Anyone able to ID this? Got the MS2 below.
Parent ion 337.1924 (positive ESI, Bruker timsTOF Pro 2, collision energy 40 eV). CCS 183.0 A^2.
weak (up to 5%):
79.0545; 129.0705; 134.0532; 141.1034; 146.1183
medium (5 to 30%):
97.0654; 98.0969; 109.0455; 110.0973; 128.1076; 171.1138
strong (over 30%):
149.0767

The [M+H]+ assignment implies a neutral mass of 337.1924 - 1.0073 = 336.1851 Da.
Of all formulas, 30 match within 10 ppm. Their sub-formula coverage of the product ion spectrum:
C18H25FN2O3 +0.6 ppm, 100%
C12H26FN6O2P +3.7 ppm, 47%
C11H22F2N8O2 +5.2 ppm, 49%
C16H22F2N6 -6.8 ppm, 68%
C14H21FN8O +8.6 ppm, 96%
The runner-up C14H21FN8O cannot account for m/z 171.1138, which C18H25FN2O3 explains as C8H15N2O2+.
We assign C18H25FN2O3, which fits the MS/MS peaks best (+0.6 ppm; RDBE = 7).
Diagnostic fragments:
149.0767 C10H10F+, loss of C8H16N2O3
128.1076 C7H14NO+, loss of C11H12FNO2
110.0973 C7H12N+, loss of C11H14FNO3
109.0455 C7H6F+, loss of C11H20N2O3; fluorobenzyl
97.0654 C6H9O+, loss of C12H17FN2O2
The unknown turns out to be 1-(6-fluoro-1,2,3,4-tetrahydronaphthalen-1-yl)-3-[(4-hydroxyoxan-4-yl)methyl]-3-methylurea; its formula is C18H25FN2O3 and its SMILES is CN(CC1(O)CCOCC1)C(=O)NC1CCCc2cc(F)ccc21.
